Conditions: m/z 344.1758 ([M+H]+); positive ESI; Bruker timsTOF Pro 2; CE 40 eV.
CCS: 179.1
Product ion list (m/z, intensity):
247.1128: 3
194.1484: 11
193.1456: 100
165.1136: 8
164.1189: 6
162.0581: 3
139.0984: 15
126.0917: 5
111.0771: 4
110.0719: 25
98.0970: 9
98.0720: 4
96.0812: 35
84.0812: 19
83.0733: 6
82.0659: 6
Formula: C14H25N5O3S
Smiles: CCc1nc(CN2CCCC(S(=O)(=O)N3CCOCC3)C2)n[nH]1
